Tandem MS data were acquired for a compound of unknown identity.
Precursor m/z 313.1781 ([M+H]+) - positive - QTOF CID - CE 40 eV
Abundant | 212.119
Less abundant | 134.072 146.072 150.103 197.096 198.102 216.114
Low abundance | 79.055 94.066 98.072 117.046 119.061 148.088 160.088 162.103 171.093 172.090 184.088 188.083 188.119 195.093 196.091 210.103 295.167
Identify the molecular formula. C16H20N6O
Structure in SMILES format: Cc1ccc(C#N)c(N2CCCC(O)(Cc3nncn3C)C2)n1
Compound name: 2-{3-hydroxy-3-[(4-methyl-4H-1,2,4-triazol-3-yl)methyl]piperidin-1-yl}-6-methylpyridine-3-carbonitrile
